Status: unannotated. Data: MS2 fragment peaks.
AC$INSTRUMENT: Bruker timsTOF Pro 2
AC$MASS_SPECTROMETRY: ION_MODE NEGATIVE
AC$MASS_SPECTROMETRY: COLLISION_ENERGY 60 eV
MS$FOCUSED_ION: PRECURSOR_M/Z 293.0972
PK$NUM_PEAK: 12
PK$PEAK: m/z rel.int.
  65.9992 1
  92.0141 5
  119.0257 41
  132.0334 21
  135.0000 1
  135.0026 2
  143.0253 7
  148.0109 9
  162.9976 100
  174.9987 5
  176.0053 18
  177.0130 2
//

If [M-H]- is correct, the neutral compound is 293.0972 + 1.0073 = 294.1045 Da.
Within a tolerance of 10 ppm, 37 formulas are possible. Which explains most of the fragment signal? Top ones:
C8H17F3N2O6 +2.1 ppm, 64%
C14H18N2O3S +2.3 ppm, 100%
C13H20ClFO4 +3.6 ppm, 62%
C12H15FN6S -6.2 ppm, 68%
The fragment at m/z 174.9987 argues against C12H15FN6S, since only C14H18N2O3S gives a fit, namely C8H3N2OS-.
C14H18N2O3S accounts for the largest share of fragment intensity and is selected (+2.3 ppm, RDBE 7).
Peak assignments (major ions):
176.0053 C8H4N2OS-, loss of C6H13O2
174.9987 C8H3N2OS-, loss of C6H14O2
162.9976 C7H3N2OS-, loss of C7H14O2
148.0109 C7H4N2S-, loss of C7H13O3
143.0253 C8H3N2O-, loss of C6H14O2S
132.0334 C7H4N2O-, loss of C7H13O2S
Substructures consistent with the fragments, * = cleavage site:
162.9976 *Oc1ccc2nc(S*)[nH]c2c1
148.0109 *Sc1nc2ccc(*)cc2[nH]1
143.0253 *COc1ccc2nc(*)[nH]c2c1
132.0334 *Oc1ccc2nc(*)[nH]c2c1
Everything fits CCOc1ccc2nc(SCC(=O)OC(C)C)[nH]c2c1, a C14H18N2O3S molecule.
Some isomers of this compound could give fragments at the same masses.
